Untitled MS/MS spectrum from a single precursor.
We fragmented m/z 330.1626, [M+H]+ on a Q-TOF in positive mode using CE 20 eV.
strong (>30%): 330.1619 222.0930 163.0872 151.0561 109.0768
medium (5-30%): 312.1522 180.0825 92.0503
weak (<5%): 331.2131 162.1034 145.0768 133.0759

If [M+H]+ is correct, the neutral compound is 330.1626 - 1.0073 = 329.1553 Da.
Formula: C18H20FN3O2, +4.2 ppm, RDBE 10 (one of 40 candidates at 10 ppm).
Fragments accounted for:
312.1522 C18H19FN3O+, loss of water (H2O)
222.0930 C12H13FNO2+, loss of C6H8N2
180.0825 C10H11FNO+, loss of C8H10N2O
151.0561 C9H8FO+, loss of C9H13N3O
Substructures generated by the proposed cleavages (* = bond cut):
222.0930 *C(=O)CCNC(=O)c1cc(C)c(F)c(C)c1
180.0825 *CNC(=O)c1cc(C)c(F)c(C)c1
151.0561 *C(=O)c1cc(C)c(F)c(C)c1
The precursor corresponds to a C18H20FN3O2 species with structure Cc1cc(C(=O)NCCC(=O)NCc2ccccn2)cc(C)c1F.
Similar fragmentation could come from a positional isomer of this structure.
